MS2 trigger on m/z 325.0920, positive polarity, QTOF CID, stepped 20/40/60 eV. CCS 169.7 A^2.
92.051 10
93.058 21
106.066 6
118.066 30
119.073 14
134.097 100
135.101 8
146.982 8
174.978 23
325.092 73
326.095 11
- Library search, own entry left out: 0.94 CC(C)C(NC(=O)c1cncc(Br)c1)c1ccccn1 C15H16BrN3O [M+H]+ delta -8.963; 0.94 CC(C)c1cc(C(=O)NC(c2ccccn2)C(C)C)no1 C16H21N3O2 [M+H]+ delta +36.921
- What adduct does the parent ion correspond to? [M+H]+
- Monoisotopic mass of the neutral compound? 324.0841
- Possible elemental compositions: C18H19Cl2F (-0.2 ppm), C13H18F2O5S (+1.3 ppm), C16H15ClF2N2O (+1.9 ppm); 74 CHNOPSFCl formulas within 10 ppm
- Deduce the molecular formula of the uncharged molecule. C16H15ClF2N2O
- What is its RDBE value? 9
- Molecular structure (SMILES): CC(C)C(NC(=O)c1cc(F)c(F)cc1Cl)c1ccccn1
